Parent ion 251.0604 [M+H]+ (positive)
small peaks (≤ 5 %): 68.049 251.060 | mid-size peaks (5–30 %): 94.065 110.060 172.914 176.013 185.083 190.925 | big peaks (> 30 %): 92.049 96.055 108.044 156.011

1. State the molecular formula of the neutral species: C10H10N4O2S
2. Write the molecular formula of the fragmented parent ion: C10H11N4O2S+
3. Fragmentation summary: 156.011 C6H6NO2S+; 96.055 C4H6N3+; 92.049 C6H6N+
4. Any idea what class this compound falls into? Benzenesulfonamides
5. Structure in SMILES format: Nc1ccc(S(=O)(=O)Nc2ncccn2)cc1
6. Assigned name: sulfadiazine
7. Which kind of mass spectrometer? Orbitrap ID-X
8. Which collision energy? NCE 30
